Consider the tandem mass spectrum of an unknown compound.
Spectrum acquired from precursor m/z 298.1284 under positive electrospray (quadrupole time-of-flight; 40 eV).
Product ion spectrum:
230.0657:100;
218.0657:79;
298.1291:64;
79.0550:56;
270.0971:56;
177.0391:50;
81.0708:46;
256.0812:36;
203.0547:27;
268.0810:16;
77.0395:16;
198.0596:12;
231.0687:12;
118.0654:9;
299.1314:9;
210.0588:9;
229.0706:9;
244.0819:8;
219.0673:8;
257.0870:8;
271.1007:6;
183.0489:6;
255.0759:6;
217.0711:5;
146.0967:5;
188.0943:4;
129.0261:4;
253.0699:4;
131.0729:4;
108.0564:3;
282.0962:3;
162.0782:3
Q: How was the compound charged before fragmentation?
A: [M+H]+
Q: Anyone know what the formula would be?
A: C13H14F3N5
Q: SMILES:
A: Cc1cc(N2CCCC3CC32)n2nc(C(F)(F)F)nc2n1
